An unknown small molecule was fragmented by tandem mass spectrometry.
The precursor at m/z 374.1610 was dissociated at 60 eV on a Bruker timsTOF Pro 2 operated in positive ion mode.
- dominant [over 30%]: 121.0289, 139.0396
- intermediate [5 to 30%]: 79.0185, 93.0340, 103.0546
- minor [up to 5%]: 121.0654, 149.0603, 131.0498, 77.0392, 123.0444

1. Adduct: [M+H]+
2. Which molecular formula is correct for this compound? C20H23NO6
3. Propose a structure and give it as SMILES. CCOc1cccc2c1OCC(C(=O)N(C)Cc1cc(C(=O)O)c(C)o1)C2
4. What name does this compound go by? 5-{[1-(8-ethoxy-3,4-dihydro-2H-1-benzopyran-3-yl)-N-methylformamido]methyl}-2-methylfuran-3-carboxylic acid
